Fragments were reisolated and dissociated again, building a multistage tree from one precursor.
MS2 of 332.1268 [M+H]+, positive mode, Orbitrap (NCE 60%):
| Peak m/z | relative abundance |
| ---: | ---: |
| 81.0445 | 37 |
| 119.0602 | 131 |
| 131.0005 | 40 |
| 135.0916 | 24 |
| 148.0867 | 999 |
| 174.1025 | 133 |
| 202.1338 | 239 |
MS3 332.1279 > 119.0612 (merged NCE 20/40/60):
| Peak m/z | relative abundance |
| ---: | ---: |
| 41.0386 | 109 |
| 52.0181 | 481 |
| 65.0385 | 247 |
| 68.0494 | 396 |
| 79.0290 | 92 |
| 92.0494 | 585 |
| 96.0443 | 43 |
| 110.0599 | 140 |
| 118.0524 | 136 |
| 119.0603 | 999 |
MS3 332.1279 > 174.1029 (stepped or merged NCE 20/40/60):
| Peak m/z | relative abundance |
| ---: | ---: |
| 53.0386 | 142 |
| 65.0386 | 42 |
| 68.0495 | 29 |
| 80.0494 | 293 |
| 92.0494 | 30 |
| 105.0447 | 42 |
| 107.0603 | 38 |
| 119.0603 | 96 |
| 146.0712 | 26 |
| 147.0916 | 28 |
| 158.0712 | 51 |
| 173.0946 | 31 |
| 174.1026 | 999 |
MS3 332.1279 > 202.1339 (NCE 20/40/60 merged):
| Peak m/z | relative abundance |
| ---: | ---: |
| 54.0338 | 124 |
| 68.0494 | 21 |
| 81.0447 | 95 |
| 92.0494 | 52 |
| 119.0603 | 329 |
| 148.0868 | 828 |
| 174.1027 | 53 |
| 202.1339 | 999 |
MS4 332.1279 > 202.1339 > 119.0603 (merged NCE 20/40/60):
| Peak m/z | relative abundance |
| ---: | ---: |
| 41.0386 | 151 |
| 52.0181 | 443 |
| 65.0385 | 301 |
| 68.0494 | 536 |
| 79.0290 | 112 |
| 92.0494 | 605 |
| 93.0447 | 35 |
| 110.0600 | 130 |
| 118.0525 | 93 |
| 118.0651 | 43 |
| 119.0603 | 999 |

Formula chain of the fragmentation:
C16H19ClN5O+ -(C9H12ClN3O)-> C7H7N2+
C16H19ClN5O+ -(C6H7ClN2O)-> C10H12N3+
C16H19ClN5O+ -(C4H3ClN2O)-> C12H16N3+ -(C5H9N)-> C7H7N2+
FORMULA	C16H18ClN5O
SMILES	Clc1cnc(OC2CCN(c3ccnc(C4CC4)n3)CC2)nc1
